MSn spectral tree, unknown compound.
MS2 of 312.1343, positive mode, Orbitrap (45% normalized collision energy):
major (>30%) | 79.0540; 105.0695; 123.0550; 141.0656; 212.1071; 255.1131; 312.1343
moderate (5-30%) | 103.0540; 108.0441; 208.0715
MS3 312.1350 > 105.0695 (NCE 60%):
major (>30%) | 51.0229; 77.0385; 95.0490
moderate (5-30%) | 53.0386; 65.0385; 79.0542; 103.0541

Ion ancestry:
C17H18N3O3+ -(C9H9N3O3)-> C8H9+
Q: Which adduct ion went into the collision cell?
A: [M+H]+
Q: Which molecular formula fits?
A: C17H17N3O3
Q: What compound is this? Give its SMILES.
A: Cc1ccc(C)c(Oc2ccc(CN3C(=O)CNC3=O)cn2)c1
